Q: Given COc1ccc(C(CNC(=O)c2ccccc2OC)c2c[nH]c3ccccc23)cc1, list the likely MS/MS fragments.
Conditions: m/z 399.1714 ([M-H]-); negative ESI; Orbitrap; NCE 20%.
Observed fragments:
x=41.9979 | height=4; x=136.0392 | height=3; x=150.0547 | height=18; x=220.0753 | height=9; x=399.1689 | height=100
